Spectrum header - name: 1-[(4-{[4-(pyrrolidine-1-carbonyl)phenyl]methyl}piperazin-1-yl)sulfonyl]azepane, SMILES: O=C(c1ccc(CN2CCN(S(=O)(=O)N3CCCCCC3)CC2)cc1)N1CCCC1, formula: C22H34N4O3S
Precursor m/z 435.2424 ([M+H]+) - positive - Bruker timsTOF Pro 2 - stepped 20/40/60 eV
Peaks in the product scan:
[91.055, 15%] [C7H7+]  [118.042, 4%] [C3H8N3S+]  [160.113, 32%] [C11H14N+]  [188.108, 100%] [C12H14NO+]  [336.139, 12%] [C16H22N3O3S+]  [435.245, 79%] [C22H35N4O3S+]
